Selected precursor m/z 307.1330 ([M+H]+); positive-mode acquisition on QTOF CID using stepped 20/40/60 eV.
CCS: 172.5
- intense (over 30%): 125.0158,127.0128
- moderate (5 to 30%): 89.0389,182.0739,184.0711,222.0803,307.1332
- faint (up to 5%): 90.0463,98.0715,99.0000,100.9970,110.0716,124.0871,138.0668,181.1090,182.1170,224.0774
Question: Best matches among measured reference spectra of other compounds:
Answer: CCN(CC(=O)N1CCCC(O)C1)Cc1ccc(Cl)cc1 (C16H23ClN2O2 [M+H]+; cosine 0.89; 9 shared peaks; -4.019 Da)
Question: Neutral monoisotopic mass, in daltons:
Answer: 306.1247
Question: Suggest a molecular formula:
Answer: C15H19ClN4O
Question: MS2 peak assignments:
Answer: 182.0739 C10H13ClN+; 125.0158 C7H6Cl+; 89.0389 C7H5+
Question: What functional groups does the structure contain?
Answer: amide, tertiary amine, benzene ring, pyrazole, aryl chloride
Question: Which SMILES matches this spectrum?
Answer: C(c1ccc(Cl)cc1)N(CC)CC(=O)Nc1ccn(C)n1
